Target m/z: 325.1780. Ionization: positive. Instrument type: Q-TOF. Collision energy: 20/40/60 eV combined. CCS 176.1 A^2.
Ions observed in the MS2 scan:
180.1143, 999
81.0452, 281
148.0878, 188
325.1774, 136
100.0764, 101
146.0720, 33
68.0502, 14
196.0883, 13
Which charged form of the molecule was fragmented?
[M+H]+
Proposed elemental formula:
C17H20N6O
Can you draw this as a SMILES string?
c1(-c2cccnc2)c[nH]c(C2CC(OC)CN2Cc2ccn[nH]2)n1
